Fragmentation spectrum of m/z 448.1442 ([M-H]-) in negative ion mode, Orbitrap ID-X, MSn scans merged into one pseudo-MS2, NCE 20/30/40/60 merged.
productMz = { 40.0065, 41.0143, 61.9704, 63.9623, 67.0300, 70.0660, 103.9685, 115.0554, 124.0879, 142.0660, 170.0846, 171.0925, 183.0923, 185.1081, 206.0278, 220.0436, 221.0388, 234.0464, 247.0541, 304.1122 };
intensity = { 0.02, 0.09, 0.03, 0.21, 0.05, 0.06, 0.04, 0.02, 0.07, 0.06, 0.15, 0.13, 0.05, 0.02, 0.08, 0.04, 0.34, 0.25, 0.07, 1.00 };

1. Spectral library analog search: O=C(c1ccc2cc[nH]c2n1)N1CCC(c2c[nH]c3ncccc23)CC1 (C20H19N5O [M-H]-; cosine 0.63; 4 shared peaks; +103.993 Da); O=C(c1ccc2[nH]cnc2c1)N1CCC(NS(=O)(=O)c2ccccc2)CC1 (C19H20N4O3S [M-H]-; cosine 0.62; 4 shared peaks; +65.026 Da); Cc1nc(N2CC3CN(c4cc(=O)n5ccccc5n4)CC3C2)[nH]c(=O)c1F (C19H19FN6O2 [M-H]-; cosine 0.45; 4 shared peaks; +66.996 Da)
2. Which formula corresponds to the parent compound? C23H23N5O3S
3. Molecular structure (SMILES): CC1=C(c2ccccc2)S(=O)(=O)N=C1N1CCCN(C(=O)Nc2cccc(C#N)c2)CC1
4. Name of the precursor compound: N-(3-CYANOPHENYL)-4-(4-METHYL-1,1-DIOXIDO-5-PHENYL-3-ISOTHIAZOLYL)-1,4-DIAZEPANE-1-CARBOXAMIDE
